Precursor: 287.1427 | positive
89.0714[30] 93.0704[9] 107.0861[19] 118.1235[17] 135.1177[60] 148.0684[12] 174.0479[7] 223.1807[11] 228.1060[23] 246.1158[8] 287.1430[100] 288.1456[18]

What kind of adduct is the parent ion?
[M+H]+
Exact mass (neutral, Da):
286.1351
So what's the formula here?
C13H22N2O3S
Identify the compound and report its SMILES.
CNC(=O)CN1C2CC3CCC2(CS1(=O)=O)C3(C)C
MS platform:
Bruker timsTOF Pro 2
CE:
20 eV
Collision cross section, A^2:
161.8
